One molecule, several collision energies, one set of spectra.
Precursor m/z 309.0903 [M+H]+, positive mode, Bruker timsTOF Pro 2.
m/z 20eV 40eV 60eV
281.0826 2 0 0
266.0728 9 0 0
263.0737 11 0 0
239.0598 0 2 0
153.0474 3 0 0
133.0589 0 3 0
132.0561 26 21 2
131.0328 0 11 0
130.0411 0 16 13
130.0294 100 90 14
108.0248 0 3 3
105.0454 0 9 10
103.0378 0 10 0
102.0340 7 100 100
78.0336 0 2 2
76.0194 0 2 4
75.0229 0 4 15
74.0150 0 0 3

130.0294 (C8H4NO+) is most intense at low collision energy but is overtaken by 102.0340 (C7H4N+) at high collision energy.
Question: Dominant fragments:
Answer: 130.0294 C8H4NO+, 102.0340 C7H4N+, 75.0229 C6H3+
Question: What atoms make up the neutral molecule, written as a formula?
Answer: C15H9FN6O
Question: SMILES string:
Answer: c1c(-n2cnnn2)ccc(F)c1NC(=O)c1ccc(C#N)cc1
